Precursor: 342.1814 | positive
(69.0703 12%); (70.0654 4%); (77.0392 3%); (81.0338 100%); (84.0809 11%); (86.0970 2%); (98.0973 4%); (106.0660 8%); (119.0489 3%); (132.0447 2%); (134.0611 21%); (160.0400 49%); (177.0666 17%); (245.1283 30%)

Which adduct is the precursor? [M+H]+. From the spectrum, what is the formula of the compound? C19H23N3O3. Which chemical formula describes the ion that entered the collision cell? C19H24N3O3+. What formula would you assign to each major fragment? 245.1283 C14H17N2O2+, 160.0400 C9H6NO2+, 81.0338 C5H5O+. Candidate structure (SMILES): CC1CC(NC(=O)NCc2cccc(C(=O)NCc3ccco3)c2)C1. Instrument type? Bruker timsTOF Pro 2. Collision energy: 40 eV. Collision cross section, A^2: 188.9.
